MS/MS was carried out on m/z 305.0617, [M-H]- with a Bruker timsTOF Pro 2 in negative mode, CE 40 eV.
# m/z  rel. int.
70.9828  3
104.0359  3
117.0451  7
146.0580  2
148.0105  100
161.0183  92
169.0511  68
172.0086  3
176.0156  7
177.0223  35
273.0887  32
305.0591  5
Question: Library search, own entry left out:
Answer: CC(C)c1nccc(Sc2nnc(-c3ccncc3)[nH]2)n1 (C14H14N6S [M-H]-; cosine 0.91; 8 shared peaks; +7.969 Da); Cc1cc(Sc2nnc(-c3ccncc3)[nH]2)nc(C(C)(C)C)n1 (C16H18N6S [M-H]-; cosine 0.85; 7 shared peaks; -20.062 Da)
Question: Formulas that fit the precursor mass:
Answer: C15H10N6S (+0.7 ppm), C16H12F2O4 (-4.5 ppm), C14H15ClN4S (-5.3 ppm), C9H12F2N6O2S (-6.8 ppm); 74 CHNOPSFCl formulas within 10 ppm
Question: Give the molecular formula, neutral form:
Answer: C15H10N6S
Question: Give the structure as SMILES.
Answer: c1ccc2nc(Sc3nnc(-c4ccncc4)[nH]3)cnc2c1
